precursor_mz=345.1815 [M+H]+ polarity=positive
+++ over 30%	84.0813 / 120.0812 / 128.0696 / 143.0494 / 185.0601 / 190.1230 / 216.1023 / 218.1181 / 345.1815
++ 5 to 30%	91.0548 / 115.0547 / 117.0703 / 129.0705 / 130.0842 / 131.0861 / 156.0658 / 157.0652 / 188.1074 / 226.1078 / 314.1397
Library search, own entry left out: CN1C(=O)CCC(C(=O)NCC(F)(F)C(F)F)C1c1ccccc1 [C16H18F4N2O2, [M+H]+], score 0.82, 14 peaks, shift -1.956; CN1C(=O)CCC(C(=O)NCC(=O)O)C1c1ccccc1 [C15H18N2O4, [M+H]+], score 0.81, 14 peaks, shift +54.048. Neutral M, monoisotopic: 344.1736. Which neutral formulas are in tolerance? C19H30ClFS (+0.4 ppm), C13H30Cl2N4O2 (-1.0 ppm), C16H25FN2O5 (-1.5 ppm), C19H24N2O4 (+1.8 ppm), C13H29ClN2O6 (+8.2 ppm); 52 CHNOPSFCl formulas within 10 ppm. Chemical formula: C19H24N2O4. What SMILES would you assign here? CN1C(=O)CCC(C(=O)N2CCCC(C(=O)O)C2)C1c1ccccc1. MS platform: Bruker timsTOF Pro 2. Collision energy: 20/40/60 eV combined. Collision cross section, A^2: 181.2.
